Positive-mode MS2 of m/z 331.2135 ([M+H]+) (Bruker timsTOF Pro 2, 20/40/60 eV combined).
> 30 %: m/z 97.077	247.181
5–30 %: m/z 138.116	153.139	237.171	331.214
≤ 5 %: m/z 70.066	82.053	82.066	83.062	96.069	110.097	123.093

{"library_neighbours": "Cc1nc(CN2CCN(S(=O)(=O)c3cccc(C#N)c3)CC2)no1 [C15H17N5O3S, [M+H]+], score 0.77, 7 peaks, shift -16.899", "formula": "C18H26N4O2", "fragments": "247.181 C15H23N2O+; 237.171 C12H21N4O+; 153.139 C9H17N2+; 138.116 C8H14N2+; 97.077 C5H9N2+", "smiles": "C1(c2nc(C)no2)CN(CC(C)(C)Oc2ccccc2)CCN1C"}
